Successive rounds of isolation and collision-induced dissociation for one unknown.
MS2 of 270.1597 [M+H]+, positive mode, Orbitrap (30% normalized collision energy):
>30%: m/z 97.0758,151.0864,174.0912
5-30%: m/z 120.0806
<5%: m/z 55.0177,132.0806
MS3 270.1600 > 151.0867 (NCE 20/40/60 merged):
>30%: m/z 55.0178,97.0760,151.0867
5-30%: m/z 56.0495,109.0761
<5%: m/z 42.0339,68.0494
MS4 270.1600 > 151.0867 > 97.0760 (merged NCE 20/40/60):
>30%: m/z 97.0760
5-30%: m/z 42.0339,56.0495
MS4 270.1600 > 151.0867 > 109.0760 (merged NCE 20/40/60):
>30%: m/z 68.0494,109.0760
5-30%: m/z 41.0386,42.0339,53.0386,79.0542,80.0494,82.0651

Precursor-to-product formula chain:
C16H20N3O+ -(C8H9N)-> C8H11N2O+ -(C3H2O)-> C5H9N2+
C16H20N3O+ -(C8H9N)-> C8H11N2O+ -(C2H2O)-> C6H9N2+
FORMULA	C16H19N3O
SMILES	Cc1cc(C)n(CCC(=O)N2CCc3ccccc32)n1
